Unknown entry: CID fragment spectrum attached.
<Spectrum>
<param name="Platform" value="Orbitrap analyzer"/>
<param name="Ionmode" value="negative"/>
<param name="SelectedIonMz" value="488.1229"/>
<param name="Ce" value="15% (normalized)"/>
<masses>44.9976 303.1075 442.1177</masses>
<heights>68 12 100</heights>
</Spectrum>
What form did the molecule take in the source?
[M+HCOO]-
Which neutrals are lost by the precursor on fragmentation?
CH2O2 (formic acid from the adduct) to 442.1177
Elemental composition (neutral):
C21H22FN5OS2
Q: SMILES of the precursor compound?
O=C(CSc1cc(N2CCN(c3ccccc3F)CC2)ncn1)NCc1cccs1
